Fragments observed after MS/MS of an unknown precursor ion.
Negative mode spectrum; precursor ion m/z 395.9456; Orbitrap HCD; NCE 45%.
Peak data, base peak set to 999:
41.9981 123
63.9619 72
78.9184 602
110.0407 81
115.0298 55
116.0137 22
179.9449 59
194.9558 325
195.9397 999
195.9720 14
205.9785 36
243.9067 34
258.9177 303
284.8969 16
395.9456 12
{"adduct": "[M-H]-", "formula": "C14H9BrFN3O3S", "smiles": "N#Cc1cc(Br)cc(S(=O)(=O)NC(=O)Cc2ccc(F)cn2)c1"}
